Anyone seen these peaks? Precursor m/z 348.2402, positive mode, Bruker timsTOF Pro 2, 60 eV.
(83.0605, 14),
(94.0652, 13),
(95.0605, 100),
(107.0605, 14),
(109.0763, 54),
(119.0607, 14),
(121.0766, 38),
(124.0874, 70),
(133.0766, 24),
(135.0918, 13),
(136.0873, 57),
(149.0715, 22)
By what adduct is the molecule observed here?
[M+H]+
What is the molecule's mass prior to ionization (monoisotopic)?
347.2321
Candidate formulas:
C18H29N5O2 (+2.3 ppm), C17H34ClN3O2 (-3.0 ppm), C13H29F4N5O (+6.0 ppm), C17H33NO6 (+6.2 ppm), C16H28F3N5 (+9.3 ppm); 13 CHNOPSFCl formulas within 10 ppm
What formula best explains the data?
C18H29N5O2
Elemental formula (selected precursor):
C18H30N5O2+
For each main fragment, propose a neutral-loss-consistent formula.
136.0873 C7H10N3+; 124.0874 C6H10N3+; 95.0605 C5H7N2+
Annotation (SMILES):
Cn1cc(C2CN(C(=O)NC3CCCC(C)(C)C3)CC2C(N)=O)cn1
